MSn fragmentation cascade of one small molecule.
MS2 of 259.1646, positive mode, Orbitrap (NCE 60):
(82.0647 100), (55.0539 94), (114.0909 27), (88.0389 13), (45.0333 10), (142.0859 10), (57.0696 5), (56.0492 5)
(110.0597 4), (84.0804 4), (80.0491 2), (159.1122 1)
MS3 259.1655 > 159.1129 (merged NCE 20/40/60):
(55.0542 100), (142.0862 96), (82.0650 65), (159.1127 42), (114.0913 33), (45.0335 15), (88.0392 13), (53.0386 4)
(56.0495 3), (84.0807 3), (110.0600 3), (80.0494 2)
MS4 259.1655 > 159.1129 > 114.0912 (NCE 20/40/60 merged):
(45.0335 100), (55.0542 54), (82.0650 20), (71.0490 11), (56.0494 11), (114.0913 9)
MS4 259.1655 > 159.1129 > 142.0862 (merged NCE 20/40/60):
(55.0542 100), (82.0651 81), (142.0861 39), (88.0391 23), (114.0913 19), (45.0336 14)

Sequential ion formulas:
C12H23N2O4+ -(C5H8O2)-> C7H15N2O2+ -(CH3NO)-> C6H12NO+
C12H23N2O4+ -(C5H8O2)-> C7H15N2O2+ -(H3N)-> C7H12NO2+
Question: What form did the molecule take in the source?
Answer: [M+H]+
Question: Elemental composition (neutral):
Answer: C12H22N2O4
Question: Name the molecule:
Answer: 1-tert-Butyl 2-methyl 4-aminopiperidine-1,2-dicarboxylate
Question: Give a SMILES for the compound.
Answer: COC(=O)C1CC(N)CCN1C(=O)OC(C)(C)C
